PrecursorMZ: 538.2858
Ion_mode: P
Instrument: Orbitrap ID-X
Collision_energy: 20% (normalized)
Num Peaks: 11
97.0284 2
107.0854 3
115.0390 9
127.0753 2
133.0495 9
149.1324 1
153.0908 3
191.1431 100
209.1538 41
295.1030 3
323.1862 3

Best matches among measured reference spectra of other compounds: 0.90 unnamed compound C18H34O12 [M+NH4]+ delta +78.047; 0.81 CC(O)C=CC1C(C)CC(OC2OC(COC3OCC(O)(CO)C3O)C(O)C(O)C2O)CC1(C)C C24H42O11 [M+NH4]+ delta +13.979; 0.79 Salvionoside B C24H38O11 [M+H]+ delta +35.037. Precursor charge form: [M+NH4]+. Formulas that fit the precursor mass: C24H40O12 (0.0 ppm), C23H42Cl2N6OS (+0.4 ppm), C23H38F2N4O5S (-2.2 ppm), C19H34F2N10O3S (+3.0 ppm); 141 CHNOPSFCl formulas within 5 ppm. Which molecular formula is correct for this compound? C24H40O12. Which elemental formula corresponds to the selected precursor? C24H44NO12+. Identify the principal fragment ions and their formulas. 209.1538 C13H21O2+; 191.1431 C13H19O+; 133.0495 C5H9O4+; 115.0390 C5H7O3+. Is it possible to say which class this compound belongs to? Lipids and lipid-like molecules > Fatty Acyls > Fatty acyl glycosides. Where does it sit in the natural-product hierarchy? Terpenoids; Apocarotenoids; Megastigmanes. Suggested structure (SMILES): O(C(C)C=CC1(O)C(C)CC(=O)CC1(C)C)C1OC(COC2OCC(O)C(O)C2O)C(O)C(O)C1O.
